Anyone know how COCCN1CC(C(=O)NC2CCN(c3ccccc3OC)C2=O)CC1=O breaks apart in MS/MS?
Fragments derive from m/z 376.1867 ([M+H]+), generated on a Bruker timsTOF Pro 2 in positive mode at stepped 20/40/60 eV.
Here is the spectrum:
82.0656	82
88.0763	196
110.0606	366
120.0448	188
121.0526	287
130.0655	107
136.0761	999
147.0682	88
162.0918	318
181.0976	91
190.0864	318
207.1131	316
289.1186	666
344.1607	640
358.1771	73
376.1870	982
